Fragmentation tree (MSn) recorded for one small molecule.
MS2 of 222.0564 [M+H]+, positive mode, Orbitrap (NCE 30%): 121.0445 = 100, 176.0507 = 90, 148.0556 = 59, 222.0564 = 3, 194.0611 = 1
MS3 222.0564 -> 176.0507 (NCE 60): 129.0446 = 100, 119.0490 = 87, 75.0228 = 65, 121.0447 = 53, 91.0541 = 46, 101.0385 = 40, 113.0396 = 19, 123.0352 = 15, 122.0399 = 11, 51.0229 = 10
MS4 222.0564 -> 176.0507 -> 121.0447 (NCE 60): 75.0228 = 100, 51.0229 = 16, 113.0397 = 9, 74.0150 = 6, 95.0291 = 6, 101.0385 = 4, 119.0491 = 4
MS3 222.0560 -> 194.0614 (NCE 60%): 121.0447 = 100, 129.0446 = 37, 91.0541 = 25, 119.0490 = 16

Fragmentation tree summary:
C11H9FNO3+ -(CH2O2)-> C10H7FNO+ -(C2HNO)-> C8H6F+
C11H9FNO3+ -(CO)-> C10H9FNO2+
{"formula": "C11H8FNO3", "smiles": "O=C(O)Cc1coc(-c2ccc(F)cc2)n1", "name": "2-[2-(4-fluorophenyl)-1,3-oxazol-4-yl]acetic acid"}
